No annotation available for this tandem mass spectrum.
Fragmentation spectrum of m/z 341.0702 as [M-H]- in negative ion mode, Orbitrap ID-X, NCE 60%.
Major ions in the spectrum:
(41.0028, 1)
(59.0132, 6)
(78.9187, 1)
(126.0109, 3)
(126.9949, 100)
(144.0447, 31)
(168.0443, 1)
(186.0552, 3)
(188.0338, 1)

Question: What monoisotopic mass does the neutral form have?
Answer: 342.0771
Question: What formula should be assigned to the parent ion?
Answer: C18H14ClN2O3-
Question: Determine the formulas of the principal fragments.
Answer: 186.0552 C11H8NO2-, 59.0132 C2H3O2-
Question: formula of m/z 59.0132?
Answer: C2H3O2-
Question: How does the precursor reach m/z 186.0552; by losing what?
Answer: C7H6ClNO
Question: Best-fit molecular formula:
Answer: C18H15ClN2O3
Question: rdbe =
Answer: 12
Question: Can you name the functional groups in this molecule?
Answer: amide; benzene ring; pyridine; furan; aryl chloride
Question: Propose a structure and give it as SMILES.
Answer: O=C(COc1ccc(Cl)cc1)NCc1cncc(-c2ccco2)c1
